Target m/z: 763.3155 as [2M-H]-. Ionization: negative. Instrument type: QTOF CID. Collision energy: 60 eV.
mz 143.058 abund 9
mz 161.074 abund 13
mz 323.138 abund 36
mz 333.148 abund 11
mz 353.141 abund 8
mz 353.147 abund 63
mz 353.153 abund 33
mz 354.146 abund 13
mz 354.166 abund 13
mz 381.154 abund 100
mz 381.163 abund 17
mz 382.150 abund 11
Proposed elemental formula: C18H21F3N4O2. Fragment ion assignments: 381.154 C18H20F3N4O2-. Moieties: amide, alcohol, benzene ring, trifluoromethyl. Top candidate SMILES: O=C(CC1CCC(C(F)(F)F)CC1)Nc1ccc(-n2cc(CO)nn2)cc1.
